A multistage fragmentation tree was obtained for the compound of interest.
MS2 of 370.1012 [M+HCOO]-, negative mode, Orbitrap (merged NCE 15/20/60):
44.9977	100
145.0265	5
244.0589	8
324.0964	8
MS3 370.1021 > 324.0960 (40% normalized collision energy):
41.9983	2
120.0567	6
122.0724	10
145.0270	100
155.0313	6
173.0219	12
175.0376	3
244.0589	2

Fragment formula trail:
C16H15F3N3O4- -(CH2O2)-> C15H13F3N3O2-
FORMULA	C15H14F3N3O2
SMILES	O=C(C(O)c1cccc(C(F)(F)F)c1)N1CCn2ccnc2C1
